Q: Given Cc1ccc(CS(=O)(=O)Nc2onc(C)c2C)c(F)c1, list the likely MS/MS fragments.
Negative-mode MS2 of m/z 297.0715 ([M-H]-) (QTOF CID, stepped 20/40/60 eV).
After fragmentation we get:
strong (> 30 %): 110.048 / 270.061 / 297.072
medium (5–30 %): 106.065 / 109.040 / 134.061 / 182.028 / 202.034
weak (≤ 5 %): 78.972 / 95.024 / 147.000 / 229.098 / 282.048
